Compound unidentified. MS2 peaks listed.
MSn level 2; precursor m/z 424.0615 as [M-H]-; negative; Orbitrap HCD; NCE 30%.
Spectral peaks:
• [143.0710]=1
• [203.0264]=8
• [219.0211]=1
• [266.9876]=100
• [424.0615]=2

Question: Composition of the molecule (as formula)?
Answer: C19H20ClNO6S
Question: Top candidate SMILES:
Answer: O=C(NO)C1(CS(=O)(=O)c2ccc(Oc3ccc(Cl)cc3)cc2)CCOCC1
